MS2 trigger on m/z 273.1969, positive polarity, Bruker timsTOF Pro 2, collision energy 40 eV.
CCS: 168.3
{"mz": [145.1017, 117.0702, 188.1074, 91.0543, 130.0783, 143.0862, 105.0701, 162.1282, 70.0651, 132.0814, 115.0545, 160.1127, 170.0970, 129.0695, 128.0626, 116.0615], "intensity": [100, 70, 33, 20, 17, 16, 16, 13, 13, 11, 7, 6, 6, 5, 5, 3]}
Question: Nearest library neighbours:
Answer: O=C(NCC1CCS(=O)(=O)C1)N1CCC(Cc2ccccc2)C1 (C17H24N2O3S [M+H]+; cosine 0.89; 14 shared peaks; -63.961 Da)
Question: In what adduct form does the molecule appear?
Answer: [M+H]+
Question: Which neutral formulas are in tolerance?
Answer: C14H25FN2O2 (-1.4 ppm), C17H24N2O (+2.8 ppm), C12H24F4N2 (+7.6 ppm), C14H28N2OS (-9.6 ppm); 8 CHNOPSFCl formulas within 10 ppm
Question: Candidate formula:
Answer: C17H24N2O
Question: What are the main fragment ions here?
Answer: 188.1074 C12H14NO+; 162.1282 C11H16N+; 145.1017 C11H13+; 143.0862 C11H11+; 130.0783 C10H10+; 117.0702 C9H9+; 105.0701 C8H9+; 91.0543 C7H7+
Question: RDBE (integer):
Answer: 7
Question: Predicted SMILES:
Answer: CCC1c2ccccc2CCN1C(=O)CC1(N)CCC1
Question: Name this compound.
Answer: 2-(1-aminocyclobutyl)-1-(1-ethyl-1,2,3,4-tetrahydroisoquinolin-2-yl)ethan-1-one
